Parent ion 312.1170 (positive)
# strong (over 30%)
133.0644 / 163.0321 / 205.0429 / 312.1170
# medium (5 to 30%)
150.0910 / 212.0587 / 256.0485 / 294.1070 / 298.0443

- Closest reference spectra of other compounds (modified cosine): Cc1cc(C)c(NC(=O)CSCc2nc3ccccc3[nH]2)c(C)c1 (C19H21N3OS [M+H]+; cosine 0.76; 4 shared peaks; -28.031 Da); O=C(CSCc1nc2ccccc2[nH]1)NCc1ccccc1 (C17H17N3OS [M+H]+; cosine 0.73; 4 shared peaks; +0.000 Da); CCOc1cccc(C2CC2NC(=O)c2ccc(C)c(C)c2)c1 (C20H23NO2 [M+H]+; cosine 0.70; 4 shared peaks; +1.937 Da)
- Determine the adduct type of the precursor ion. [M+H]+
- Neutral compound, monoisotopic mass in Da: 311.1092
- Which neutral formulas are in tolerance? C9H19ClFN7S (+0.7 ppm), C17H17N3OS (+1.6 ppm), C8H18ClN7O4 (-3.7 ppm); 18 CHNOPSFCl formulas within 5 ppm
- Based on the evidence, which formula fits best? C17H17N3OS
- Any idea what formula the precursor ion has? C17H18N3OS+
- Tentative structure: c1(CSCC(=O)Nc2ccc(C)cc2)nc2ccccc2[nH]1
- Instrument: Orbitrap ID-X
- Which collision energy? 20% (normalized)
